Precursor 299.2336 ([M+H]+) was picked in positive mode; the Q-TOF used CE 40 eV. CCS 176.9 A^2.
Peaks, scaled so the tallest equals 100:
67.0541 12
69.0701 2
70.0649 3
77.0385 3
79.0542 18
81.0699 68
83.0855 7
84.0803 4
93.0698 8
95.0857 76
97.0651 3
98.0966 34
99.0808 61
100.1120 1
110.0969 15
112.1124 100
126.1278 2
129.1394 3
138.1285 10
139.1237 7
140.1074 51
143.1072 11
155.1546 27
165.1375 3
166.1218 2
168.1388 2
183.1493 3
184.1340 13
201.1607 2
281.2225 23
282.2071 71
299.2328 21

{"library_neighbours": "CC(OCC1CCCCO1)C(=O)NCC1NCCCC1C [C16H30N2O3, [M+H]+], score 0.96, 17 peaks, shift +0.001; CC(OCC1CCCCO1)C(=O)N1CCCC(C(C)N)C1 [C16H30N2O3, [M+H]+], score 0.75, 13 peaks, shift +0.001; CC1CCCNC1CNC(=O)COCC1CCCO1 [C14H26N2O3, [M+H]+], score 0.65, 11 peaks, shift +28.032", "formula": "C16H30N2O3", "fragments": "282.2071 C16H28NO3+; 112.1124 C7H14N+; 95.0857 C7H11+", "smiles": "C1(COC(C)C(=O)N2CCCC(C)C2CN)CCCCO1"}
